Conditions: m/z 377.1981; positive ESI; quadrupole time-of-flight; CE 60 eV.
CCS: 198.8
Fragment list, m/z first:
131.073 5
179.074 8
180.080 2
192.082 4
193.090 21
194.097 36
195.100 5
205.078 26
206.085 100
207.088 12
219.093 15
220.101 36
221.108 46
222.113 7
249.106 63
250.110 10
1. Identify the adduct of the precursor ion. [M+H]+
2. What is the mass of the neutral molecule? 376.1899
3. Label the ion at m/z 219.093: C15H11N2+
4. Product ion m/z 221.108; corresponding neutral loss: C7H12N2O2
5. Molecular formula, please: C22H24N4O2
6. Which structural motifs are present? amide; lactam; benzene ring; imidazole
7. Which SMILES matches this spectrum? Cc1ccc(C)c(-n2cnc3cc(C(=O)N4CCNC(=O)CC4C)ccc32)c1
